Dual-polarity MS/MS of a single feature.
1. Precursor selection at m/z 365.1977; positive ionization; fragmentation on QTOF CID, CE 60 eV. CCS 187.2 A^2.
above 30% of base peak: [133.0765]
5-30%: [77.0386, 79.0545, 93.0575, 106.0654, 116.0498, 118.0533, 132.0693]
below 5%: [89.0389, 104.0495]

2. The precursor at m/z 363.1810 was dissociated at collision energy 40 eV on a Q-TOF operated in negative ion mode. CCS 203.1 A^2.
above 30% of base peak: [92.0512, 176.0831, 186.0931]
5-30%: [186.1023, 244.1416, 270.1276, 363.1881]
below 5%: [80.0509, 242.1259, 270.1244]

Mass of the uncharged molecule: 364.1904 from 365.1977 as [M+H]+, 364.1883 from 363.1810 as [M-H]-.
Q: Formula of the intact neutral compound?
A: C21H24N4O2
Q: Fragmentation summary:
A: from the [M-H]- precursor, 270.1244 C15H16N3O2-, 244.1416 C14H18N3O-, 186.1023 C11H12N3-, 92.0512 C6H6N-, 80.0509 C5H6N-
Q: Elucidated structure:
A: O=C(Nc1ccccc1)C1CCN(C(=O)c2ccc3c(n2)CNCC3)CC1
